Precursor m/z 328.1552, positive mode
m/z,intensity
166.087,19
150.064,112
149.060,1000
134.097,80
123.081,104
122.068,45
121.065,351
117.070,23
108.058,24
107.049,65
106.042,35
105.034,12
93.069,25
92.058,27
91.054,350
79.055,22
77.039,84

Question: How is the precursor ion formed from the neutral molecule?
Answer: [M+H]+
Question: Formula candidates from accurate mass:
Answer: C19H21NO4 (+2.6 ppm), C9H19F2N7O4 (+3.9 ppm), C14H30ClNOS2 (+6.7 ppm); 39 CHNOPSFCl formulas within 10 ppm
Question: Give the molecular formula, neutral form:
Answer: C19H21NO4
Question: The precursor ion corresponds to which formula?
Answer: C19H22NO4+
Question: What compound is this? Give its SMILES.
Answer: c1(C(=O)NC(CC)(C(=O)O)c2ccccc2)ccc(C)c(OC)c1
Question: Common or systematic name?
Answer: 2-[(3-methoxy-4-methylphenyl)formamido]-2-phenylbutanoic acid
Question: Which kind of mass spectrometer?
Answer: Bruker timsTOF Pro 2
Question: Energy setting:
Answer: 40 eV
Question: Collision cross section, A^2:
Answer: 177.7
